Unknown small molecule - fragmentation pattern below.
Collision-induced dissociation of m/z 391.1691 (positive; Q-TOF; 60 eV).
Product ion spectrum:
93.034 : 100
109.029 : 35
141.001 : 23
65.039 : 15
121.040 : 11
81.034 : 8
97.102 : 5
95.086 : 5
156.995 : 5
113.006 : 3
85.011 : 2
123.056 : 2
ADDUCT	[M+H]+
FORMULA	C20H26N2O4S
SMILES	Cc1noc(C2CC2)c1NS(=O)(=O)c1ccc(OCC2CCCCC2)cc1
